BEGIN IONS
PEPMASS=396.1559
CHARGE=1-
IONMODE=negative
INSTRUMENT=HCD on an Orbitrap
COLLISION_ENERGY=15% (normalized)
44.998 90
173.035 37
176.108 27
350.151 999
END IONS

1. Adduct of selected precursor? [M+HCOO]-
2. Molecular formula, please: C20H21N3O3
3. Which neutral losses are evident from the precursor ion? CH2O2 (formic acid from the adduct) to 350.151
4. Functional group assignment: urea, benzene ring, morpholine
5. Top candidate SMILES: C1COC(Cc2ccccc2)CN1C(=O)Nc1ccc2oc(C)nc2c1
